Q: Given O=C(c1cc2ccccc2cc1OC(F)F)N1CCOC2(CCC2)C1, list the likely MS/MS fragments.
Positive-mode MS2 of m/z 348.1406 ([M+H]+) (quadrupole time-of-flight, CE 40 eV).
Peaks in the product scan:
    74.041	15
    141.071	26
    145.046	36
    158.098	53
    171.045	23
    173.040	100
    197.060	34
    221.042	70
